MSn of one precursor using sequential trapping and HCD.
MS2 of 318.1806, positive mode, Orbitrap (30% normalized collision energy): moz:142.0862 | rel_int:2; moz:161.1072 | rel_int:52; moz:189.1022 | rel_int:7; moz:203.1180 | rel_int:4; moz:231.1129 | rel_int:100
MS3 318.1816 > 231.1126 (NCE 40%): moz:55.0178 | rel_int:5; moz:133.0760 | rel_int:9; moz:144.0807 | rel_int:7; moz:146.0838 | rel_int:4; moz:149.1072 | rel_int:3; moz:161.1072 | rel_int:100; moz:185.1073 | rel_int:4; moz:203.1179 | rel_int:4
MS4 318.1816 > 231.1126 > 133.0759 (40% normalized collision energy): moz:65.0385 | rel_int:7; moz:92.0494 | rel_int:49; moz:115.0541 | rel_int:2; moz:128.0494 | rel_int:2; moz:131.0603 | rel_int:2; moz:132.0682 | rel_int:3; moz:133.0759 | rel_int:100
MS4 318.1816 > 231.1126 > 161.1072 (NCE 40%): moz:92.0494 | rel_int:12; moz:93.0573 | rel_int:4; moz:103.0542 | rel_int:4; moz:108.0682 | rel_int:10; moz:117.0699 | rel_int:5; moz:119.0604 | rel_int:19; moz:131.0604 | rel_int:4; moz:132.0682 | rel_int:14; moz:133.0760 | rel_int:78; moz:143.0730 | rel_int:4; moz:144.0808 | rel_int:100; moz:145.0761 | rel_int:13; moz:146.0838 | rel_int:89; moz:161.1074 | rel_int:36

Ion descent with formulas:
C17H24N3O3+ -(C4H9NO)-> C13H15N2O2+ -(C5H6O2)-> C8H9N2+
C17H24N3O3+ -(C4H9NO)-> C13H15N2O2+ -(C3H2O2)-> C10H13N2+
adduct: [M+H]+
formula: C17H23N3O3
smiles: CC1(C)Nc2ccccc2N(CCC(=O)N2CCOCC2)C1=O
